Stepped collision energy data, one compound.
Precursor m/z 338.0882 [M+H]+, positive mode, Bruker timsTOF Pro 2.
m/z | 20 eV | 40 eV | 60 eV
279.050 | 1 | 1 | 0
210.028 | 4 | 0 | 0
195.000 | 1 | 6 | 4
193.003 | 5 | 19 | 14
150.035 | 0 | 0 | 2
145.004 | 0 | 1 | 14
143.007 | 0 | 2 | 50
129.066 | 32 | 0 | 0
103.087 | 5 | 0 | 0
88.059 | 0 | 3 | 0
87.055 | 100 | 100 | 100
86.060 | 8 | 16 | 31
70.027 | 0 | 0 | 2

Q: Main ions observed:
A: 193.003 C8H5ClF3+, 129.066 C5H9N2O2+, 87.055 C3H7N2O+, 86.060 C4H8NO+
Q: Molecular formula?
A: C13H15ClF3N3O2
Q: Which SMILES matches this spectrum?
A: CC(=O)NCCNC(=O)NC(c1ccc(Cl)cc1)C(F)(F)F
